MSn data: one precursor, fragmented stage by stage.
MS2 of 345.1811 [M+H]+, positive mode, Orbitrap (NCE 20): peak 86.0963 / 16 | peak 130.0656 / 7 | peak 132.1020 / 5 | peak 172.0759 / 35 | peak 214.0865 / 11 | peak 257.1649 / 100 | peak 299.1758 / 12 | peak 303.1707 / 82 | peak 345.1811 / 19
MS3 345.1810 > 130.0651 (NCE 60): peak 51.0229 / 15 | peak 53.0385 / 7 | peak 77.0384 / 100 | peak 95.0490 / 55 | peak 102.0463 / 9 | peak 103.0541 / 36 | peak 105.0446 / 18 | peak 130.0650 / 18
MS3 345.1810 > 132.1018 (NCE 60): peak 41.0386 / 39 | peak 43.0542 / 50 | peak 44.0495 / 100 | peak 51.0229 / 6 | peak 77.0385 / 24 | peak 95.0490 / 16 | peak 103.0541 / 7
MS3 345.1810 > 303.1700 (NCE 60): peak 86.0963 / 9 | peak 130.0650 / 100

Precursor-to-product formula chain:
C19H25N2O4+ -(C10H17NO4)-> C9H8N+
C19H25N2O4+ -(C13H11NO2)-> C6H14NO2+
C19H25N2O4+ -(C2H2O)-> C17H23N2O3+
FORMULA: C19H24N2O4
CLASS: Organic acids and derivatives > Carboxylic acids and derivatives > Amino acids, peptides, and analogues
SMILES: CC(=O)c1cn(CCC(=O)NC(CC(C)C)C(=O)O)c2ccccc12
NAME: (2S)-2-[3-(3-acetylindol-1-yl)propanoylamino]-4-methylpentanoic acid
